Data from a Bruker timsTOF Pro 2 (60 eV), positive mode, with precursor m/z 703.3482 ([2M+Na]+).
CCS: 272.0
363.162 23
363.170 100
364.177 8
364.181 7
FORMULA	C20H24N2O3
